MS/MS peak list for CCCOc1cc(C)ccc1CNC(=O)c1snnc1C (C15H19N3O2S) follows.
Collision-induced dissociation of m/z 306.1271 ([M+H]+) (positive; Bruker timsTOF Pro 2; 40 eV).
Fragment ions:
121.0653/100 C8H9O+
101.0173/43 C3H5N2S+
105.0703/28 C8H9+
135.0809/18 C9H11O+
163.1125/11 C11H15O+
77.0395/10 C6H5+
91.0547/8 C7H7+
93.0704/7 C7H9+
79.0550/4 C6H7+
107.0859/4 C8H11+
103.0548/4 C8H7+
144.0230/2 C4H6N3OS+
Ion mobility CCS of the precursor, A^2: 177.5
